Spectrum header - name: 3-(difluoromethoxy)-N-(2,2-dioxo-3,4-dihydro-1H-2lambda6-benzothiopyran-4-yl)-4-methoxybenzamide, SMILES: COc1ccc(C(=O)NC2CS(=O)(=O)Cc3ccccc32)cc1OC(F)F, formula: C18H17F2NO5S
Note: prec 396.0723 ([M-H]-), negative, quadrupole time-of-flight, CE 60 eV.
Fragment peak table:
>30%:
115.055 [C9H7-] 218.061 [C15H8NO-]
5-30%:
108.023 158.018 [C7H4F2O2-] 236.072 [C15H10NO2-] 238.067 [C15H9FNO-] 252.066 266.082
CCS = 192.7
